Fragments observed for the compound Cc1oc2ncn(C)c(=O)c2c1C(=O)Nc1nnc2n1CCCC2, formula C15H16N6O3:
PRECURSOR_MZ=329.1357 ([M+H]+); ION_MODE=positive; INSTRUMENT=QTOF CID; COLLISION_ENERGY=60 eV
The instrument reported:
- Strong [over 30%]: 80.014, 139.099 [C6H11N4+], 150.020, 191.046 [C9H7N2O3+]
- Medium [5 to 30%]: 94.029, 97.052 [C3H5N4+], 122.024, 188.045 [C9H6N3O2+]
- Weak [up to 5%]: 140.083, 174.055, 187.100, 271.083
